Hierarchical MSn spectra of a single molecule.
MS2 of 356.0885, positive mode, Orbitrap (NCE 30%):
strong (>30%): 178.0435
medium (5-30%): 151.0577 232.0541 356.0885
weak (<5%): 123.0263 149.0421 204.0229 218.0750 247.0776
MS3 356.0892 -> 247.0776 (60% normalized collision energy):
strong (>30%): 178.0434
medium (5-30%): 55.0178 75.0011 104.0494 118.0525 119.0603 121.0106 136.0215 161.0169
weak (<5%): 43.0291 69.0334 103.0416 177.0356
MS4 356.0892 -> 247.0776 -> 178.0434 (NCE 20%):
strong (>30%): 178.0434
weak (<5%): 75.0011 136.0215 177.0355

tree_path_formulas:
C18H18N3OS2+ -(C6H5S)-> C12H13N3OS+ -(C4H5O)-> C8H8N3S+
Precursor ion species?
[M+H]+
Formula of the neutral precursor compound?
C18H17N3OS2
Elucidated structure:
CCC(Sc1ccccc1)C(=O)Nc1nnc(-c2ccccc2)s1
